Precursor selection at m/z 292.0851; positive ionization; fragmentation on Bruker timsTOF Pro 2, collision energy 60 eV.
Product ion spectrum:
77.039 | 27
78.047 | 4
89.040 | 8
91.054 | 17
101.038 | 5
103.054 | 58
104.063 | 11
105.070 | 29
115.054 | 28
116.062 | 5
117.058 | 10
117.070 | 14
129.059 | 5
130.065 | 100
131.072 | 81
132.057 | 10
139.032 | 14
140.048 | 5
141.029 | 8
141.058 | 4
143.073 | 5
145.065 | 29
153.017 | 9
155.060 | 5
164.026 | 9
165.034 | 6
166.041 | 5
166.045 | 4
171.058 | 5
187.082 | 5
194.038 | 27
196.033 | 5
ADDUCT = [M+H-H2O]+
FORMULA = C14H16ClN3O3
NAME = 2-(4-chloro-3,5-dimethylphenoxy)-N-(4-ethyl-1,2,5-oxadiazol-3-yl)acetamide
SMILES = CCc1nonc1NC(=O)COc1cc(C)c(Cl)c(C)c1
